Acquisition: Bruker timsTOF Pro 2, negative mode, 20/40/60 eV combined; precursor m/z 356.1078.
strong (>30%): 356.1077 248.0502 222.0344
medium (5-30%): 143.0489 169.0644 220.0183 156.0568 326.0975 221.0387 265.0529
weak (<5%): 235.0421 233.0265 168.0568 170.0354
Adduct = [M-H]-
Neutral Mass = 357.1147
Precursor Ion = C18H18N3O3S-
Fragments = 248.0502 C11H10N3O2S-; 222.0344 C9H8N3O2S-; 220.0183 C9H6N3O2S-
Formula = C18H19N3O3S
Rdbe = 11
Groups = sulfone; alcohol; benzene ring; pyrimidine
Smiles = CS(=O)(=O)c1ccc2ncnc(NC(CO)Cc3ccccc3)c2c1
